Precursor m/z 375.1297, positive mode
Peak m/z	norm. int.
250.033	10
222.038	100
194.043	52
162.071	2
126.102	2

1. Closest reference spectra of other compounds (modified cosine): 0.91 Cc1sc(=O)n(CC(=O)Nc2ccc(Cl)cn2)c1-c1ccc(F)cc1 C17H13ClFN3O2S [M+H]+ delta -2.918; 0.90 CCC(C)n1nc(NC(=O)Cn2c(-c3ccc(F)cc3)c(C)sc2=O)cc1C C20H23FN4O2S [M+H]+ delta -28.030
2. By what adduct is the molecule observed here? [M+H]+
3. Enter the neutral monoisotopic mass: 374.1213
4. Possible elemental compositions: C17H26O5S2 (+0.7 ppm), C26H15FN2 (+1.3 ppm), C12H19ClN8O4 (+1.7 ppm), C18H19FN4O2S (+3.1 ppm); 56 CHNOPSFCl formulas within 5 ppm
5. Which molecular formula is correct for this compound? C18H19FN4O2S
6. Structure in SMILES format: CCc1nn(C)cc1NC(=O)Cn1c(-c2ccc(F)cc2)c(C)sc1=O
7. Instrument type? Orbitrap ID-X
8. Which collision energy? 30% (normalized)
